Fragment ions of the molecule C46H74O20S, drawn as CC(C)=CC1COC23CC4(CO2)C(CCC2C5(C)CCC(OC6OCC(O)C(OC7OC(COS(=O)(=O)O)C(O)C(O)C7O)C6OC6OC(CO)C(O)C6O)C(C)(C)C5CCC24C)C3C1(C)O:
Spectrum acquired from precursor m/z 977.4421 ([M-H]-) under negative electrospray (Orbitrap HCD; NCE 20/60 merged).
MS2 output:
241.0024	27	C6H9O8S-
180.9809	3	C4H5O6S-
150.9702	4	C3H3O5S-
138.9703	3	C2H3O5S-
96.9596	100	HO4S-
79.9569	7	O3S-
